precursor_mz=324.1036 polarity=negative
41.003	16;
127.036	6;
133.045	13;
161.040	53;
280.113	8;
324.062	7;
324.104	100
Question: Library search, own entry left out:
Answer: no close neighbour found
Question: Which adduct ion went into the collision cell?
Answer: [M-H]-
Question: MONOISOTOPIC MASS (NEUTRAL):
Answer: 325.1114
Question: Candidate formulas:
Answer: C17H18F3NS (-1.0 ppm), C19H16FNO3 (-1.7 ppm), C14H25ClFNS2 (+2.4 ppm), C12H16FN7OS (-3.8 ppm), C12H21F2N3OS2 (+4.5 ppm); 29 CHNOPSFCl formulas within 5 ppm
Question: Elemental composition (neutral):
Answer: C19H16FNO3
Question: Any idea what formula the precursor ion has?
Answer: C19H15FNO3-
Question: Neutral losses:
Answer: CO2 (carbon dioxide) to 280.113
Question: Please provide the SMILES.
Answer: O=C(O)c1ccc(CNCc2ccc(-c3ccccc3F)o2)cc1
Question: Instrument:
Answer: Orbitrap ID-X
Question: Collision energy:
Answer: stepped or merged NCE 20/30/60
